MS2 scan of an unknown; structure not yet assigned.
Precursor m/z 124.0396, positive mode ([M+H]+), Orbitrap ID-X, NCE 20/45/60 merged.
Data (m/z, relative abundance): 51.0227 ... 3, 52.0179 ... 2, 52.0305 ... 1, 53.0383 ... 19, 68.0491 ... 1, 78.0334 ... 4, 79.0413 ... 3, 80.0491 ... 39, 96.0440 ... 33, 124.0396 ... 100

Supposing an [M+H]+ ion, M works out to 124.0396 - 1.0073 = 123.0323 Da.
Single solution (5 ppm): C6H5NO2, +2.4 ppm, RDBE 5.
Identify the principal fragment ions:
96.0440 C5H6NO+, loss of carbon monoxide (CO)
80.0491 C5H6N+, loss of carbon dioxide (CO2)
79.0413 C5H5N+, loss of CHO2
78.0334 C5H4N+, loss of formic acid (or H2O + CO) (CH2O2)
Class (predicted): Organoheterocyclic compounds > Pyridines and derivatives > Pyridinecarboxylic acids and derivatives
Organism(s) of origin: Homo sapiens, Angelica sinensis, Pisum sativum, among others
The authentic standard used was nicotinic acid, C6H5NO2, SMILES O=C(O)c1cccnc1.
